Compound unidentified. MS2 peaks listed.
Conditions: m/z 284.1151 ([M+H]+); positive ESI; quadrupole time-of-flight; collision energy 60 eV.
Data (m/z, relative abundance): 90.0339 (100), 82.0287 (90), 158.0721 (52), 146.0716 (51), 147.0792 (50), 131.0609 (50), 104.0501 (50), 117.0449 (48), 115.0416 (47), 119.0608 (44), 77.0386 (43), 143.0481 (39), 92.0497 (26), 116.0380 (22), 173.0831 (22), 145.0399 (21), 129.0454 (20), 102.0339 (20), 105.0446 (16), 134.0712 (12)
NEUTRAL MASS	283.1069
PRECURSOR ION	C14H14N5O2+
FORMULA	C14H13N5O2
GROUPS	amide, benzene ring
SMILES	Cc1cc(C(=O)Nc2cccc(-c3ncn(C)n3)c2)on1
